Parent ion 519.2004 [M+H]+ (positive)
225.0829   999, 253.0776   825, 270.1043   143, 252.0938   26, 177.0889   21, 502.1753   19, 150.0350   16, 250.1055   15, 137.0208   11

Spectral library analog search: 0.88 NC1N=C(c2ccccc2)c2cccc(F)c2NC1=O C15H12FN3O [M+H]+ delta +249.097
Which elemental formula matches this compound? C26H26F4N4O3
For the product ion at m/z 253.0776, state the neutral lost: C11H17F3N2O2
RDBE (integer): 14
What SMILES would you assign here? NC(=O)C(CC1CC1)C(CCC(F)(F)F)C(=O)NC1N=C(c2ccccc2)c2cccc(F)c2NC1=O
Instrument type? Orbitrap ID-X
Collision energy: NCE 20/30/60 merged
